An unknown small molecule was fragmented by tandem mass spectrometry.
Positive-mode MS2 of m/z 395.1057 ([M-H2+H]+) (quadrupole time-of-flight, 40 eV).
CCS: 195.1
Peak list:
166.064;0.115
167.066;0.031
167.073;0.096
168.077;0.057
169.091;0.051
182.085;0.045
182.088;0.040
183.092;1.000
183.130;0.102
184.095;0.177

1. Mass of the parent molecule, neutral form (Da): 396.1144
2. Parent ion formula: C21H19N2O4S+
3. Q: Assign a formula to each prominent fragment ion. 183.092 C12H11N2+, 166.064 C12H8N+
4. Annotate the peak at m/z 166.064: C12H8N+
5. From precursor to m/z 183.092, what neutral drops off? C9H8O4S
6. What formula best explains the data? C21H20N2O4S
7. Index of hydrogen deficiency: 13
8. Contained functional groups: sulfonamide, benzene ring, pyridine
9. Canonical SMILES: O=S(=O)(NC(c1ccccc1)c1ccncc1)c1ccc2c(c1)OCCCO2
